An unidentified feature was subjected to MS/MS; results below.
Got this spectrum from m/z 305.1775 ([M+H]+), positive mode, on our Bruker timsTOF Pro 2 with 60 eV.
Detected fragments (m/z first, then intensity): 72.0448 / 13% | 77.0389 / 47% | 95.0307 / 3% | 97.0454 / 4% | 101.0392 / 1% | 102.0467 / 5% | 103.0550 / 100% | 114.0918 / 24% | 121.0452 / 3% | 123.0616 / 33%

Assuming [M+H]+, subtracting the adduct gives 305.1775 - 1.0073 = 304.1702 Da for the neutral.
18 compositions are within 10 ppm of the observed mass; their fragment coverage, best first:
C16H21FN4O +0.9 ppm, 100%
C13H22F2N4O2 -2.8 ppm, 99%
C9H18F2N10 +6.0 ppm, 99%
Fragment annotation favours C16H21FN4O, with a +0.9 ppm error and RDBE of 8.
Taking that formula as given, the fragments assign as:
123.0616 C8H8F+, loss of C8H14N4O
114.0918 C6H12NO+, loss of C10H10FN3
97.0454 C6H6F+, loss of C10H16N4O
95.0307 C6H4F+, loss of C10H18N4O
77.0389 C6H5+, loss of C10H17FN4O; phenyl
72.0448 C3H6NO+, loss of C13H16FN3
Each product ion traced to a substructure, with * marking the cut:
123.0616 *C(C)c1ccc(F)cc1
97.0454 *c1ccc(F)cc1
95.0307 *c1ccc(F)cc1
77.0389 *c1ccc(*)cc1
Spectrum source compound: CCN(C(=O)CCCn1cncn1)C(C)c1ccc(F)cc1, C16H21FN4O.
